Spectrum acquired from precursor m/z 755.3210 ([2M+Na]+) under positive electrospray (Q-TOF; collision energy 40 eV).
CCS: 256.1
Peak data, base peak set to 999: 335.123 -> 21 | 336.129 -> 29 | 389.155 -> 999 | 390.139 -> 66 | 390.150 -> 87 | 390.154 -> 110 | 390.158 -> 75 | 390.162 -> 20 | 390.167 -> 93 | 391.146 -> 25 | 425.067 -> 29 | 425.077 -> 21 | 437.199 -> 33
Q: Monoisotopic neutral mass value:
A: 366.1667
Q: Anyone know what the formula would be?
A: C18H21F3N4O
Q: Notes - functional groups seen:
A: urea; benzene ring; pyrrolidine; pyrazole; trifluoromethyl
Q: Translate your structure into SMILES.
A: Cc1cccc(C2CCCN2C(=O)Nc2cn(C)nc2C(F)(F)F)c1C
